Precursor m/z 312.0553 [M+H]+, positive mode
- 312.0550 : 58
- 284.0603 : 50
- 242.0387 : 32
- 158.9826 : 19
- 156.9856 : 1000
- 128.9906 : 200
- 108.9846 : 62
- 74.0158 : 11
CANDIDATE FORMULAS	C12H3F2N9 (+0.2 ppm), C13H11ClFN3O3 (+2.3 ppm), C11H16ClFNO4P (-3.0 ppm); 70 CHNOPSFCl formulas within 10 ppm
FORMULA	C13H11ClFN3O3
FRAGMENTS	284.0603 C12H12ClFN3O2+; 156.9856 C7H3ClFO+; 128.9906 C6H3ClF+
SMILES	o1cnc(C2CN(C(=O)c3c(F)cccc3Cl)CCO2)n1
INSTRUMENT	Bruker timsTOF Pro 2
COLLISION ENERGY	20/40/60 eV combined
CCS	158.4
